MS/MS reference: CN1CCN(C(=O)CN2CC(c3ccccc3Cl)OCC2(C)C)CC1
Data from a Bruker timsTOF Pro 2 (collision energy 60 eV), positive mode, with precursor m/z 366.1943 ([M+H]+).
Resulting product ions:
101.108   8;
103.055   38;
125.016   20;
130.066   100;
131.073   47;
139.032   44;
164.027   11;
166.043   32
CCS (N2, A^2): 190.4
